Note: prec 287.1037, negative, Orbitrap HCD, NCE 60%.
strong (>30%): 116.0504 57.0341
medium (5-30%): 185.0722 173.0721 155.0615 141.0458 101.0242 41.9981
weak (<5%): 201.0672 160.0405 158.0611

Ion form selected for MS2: [M-H]-. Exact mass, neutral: 288.1110. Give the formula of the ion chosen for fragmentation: C15H15N2O4-. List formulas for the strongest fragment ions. 185.0722 C11H9N2O-, 141.0458 C9H5N2-, 116.0504 C8H6N-, 57.0341 C3H5O-, 41.9981 CNO-. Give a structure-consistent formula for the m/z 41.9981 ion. CNO-. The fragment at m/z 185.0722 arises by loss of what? C4H6O3. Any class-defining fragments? 41.9981 = cyanate. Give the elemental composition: C15H16N2O4. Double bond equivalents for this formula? 9. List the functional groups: carboxylic acid, amide, benzene ring, indole, morpholine. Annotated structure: O=C(O)CC1COCCN1C(=O)c1cccc2cc[nH]c12.
